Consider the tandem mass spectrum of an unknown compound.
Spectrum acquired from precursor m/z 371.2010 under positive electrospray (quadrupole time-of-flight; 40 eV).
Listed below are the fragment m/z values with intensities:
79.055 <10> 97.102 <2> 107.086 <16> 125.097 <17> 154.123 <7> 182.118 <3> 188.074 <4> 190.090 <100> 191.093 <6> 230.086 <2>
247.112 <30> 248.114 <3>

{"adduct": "[M+H]+", "formula": "C18H30N2O4S", "smiles": "O=C(CCC1CCCC1)NCC(=O)N1CCCC2(CCS(=O)(=O)C2)C1"}
